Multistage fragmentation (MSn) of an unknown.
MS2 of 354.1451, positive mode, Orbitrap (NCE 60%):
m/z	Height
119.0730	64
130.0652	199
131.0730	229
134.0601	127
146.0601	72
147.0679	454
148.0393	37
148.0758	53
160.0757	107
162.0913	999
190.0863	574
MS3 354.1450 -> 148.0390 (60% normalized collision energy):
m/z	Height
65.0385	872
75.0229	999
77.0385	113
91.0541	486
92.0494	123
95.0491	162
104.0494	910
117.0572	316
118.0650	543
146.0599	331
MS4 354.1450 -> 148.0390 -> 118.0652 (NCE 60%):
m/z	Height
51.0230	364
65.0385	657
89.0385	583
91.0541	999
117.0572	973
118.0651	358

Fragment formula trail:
C19H20N3O4+ -(C11H14N2O2)-> C8H6NO2+
Adduct	[M+H]+
Formula	C19H19N3O4
Smiles	COc1cccc(N2CC(NC(=O)c3cccc(C(N)=O)c3)CC2=O)c1
